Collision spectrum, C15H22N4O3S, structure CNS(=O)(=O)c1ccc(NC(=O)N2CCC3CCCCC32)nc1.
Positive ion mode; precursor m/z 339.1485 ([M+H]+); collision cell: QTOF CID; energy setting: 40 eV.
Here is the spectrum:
Major: 109.1016 152.1075 214.0288
Moderate: 67.0543 81.0701 95.0859 107.0857 124.1124 126.1284 142.0782 157.1018 185.0024 188.0494
Minor: 79.0543 109.0648 129.0705 216.0261
